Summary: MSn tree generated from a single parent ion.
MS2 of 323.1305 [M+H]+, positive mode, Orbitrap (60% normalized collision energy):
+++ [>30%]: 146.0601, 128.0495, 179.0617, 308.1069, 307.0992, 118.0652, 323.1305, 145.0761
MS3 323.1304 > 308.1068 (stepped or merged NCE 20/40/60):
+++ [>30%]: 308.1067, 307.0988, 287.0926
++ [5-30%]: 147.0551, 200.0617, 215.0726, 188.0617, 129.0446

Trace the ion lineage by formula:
C18H16FN4O+ -(CH3)-> C17H13FN4O+
Proposed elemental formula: C18H15FN4O. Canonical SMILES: Oc1ccc(Nc2nc(N3CCc4ccccc43)ncc2F)cc1.
